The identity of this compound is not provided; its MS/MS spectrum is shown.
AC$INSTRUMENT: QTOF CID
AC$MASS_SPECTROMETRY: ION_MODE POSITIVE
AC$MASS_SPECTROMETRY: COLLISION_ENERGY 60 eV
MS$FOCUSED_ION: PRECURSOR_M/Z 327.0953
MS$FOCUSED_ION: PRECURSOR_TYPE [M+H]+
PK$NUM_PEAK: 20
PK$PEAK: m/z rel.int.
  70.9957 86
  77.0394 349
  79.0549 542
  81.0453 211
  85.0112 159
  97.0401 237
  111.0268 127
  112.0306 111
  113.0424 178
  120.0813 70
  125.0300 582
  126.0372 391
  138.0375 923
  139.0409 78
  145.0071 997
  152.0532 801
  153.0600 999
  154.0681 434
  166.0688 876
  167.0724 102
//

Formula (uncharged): C13H18N4O2S2. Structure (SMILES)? Cn1cc(S(=O)(=O)NCCc2nc3c(s2)CCCC3)cn1.
